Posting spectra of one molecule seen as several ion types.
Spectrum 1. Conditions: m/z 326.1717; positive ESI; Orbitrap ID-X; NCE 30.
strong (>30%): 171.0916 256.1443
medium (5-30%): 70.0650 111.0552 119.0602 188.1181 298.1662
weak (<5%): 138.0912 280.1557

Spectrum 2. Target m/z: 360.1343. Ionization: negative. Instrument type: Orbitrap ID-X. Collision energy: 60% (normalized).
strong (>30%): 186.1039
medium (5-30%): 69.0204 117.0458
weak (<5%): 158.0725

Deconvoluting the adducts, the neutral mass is 325.1644 from 326.1717 as [M+H]+, 325.1649 from 360.1343 as [M+Cl]-.
From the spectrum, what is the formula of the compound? C16H19N7O. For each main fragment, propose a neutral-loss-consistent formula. from the [M+H]+ precursor, 256.1443 C15H18N3O+; 188.1181 C11H14N3+; 171.0916 C11H11N2+; 119.0602 C7H7N2+; 70.0650 C4H8N+. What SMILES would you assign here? O=C(CCCn1cnnn1)N1CCCC1c1nc2ccccc2[nH]1.
